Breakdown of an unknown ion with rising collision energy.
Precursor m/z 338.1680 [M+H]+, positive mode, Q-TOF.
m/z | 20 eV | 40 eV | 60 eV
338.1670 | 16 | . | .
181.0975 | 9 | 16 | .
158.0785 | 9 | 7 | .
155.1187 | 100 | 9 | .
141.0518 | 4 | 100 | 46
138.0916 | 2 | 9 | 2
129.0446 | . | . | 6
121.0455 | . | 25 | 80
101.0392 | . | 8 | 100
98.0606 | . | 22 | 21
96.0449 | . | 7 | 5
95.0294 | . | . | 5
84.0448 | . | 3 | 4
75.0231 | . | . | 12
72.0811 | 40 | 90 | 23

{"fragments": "181.0975 C9H13N2O2+; 155.1187 C8H15N2O+; 141.0518 C8H7F2+; 98.0606 C5H8NO+; 75.0231 C6H3+; 72.0811 C4H10N+", "formula": "C17H21F2N3O2", "smiles": "O=C(NCCc1cc(F)ccc1F)NCC1CC(=O)N(C2CC2)C1", "name": "3-[(1-cyclopropyl-5-oxopyrrolidin-3-yl)methyl]-1-[2-(2,5-difluorophenyl)ethyl]urea"}
